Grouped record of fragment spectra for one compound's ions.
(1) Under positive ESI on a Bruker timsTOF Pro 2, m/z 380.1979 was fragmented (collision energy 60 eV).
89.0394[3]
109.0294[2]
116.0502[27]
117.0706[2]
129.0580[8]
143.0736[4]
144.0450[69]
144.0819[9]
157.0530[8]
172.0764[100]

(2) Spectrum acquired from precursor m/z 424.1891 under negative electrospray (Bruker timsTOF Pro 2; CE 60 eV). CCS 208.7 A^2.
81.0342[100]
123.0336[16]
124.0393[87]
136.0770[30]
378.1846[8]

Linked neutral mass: 379.1906 from 380.1979 as [M+H]+; 379.1909 from 424.1891 as [M+HCOO]-
Composition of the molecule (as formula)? C22H25N3O3. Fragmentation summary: from the [M+H]+ precursor, 172.0764 C11H10NO+; 157.0530 C10H7NO+; 144.0819 C10H10N+; 144.0450 C9H6NO+; 116.0502 C8H6N+. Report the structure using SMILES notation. CCn1cc(C(=O)N2CCC(NC(=O)c3ccoc3C)CC2)c2ccccc21.
